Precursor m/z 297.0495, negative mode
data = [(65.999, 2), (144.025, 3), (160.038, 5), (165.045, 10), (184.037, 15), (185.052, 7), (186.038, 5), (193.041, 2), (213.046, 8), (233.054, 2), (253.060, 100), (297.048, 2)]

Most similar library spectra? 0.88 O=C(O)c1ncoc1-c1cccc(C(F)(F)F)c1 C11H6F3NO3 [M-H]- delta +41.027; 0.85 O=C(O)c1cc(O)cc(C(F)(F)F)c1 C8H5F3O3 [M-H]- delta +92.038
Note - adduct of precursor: [M-H]-
Candidate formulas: C13H9F3N2O3 (+0.8 ppm), C15H10N2O5 (-7.4 ppm), C13H15ClN2O2S (+8.4 ppm); 63 CHNOPSFCl formulas within 10 ppm
Give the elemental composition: C13H9F3N2O3
Which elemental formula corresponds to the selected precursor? C13H8F3N2O3-
Which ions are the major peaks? 253.060 C12H8F3N2O-; 213.046 C12H6FN2O-; 165.045 C11H5N2-
List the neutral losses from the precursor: CO2 (carbon dioxide) to 253.060
What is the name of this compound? 6-methyl-4-oxo-1-[2-(trifluoromethyl)phenyl]-1,4-dihydropyridazine-3-carboxylic acid
Deduced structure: Cc1cc(=O)c(C(=O)O)nn1-c1ccccc1C(F)(F)F
Instrument: Bruker timsTOF Pro 2
Which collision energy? stepped 20/40/60 eV
CCS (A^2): 159.3
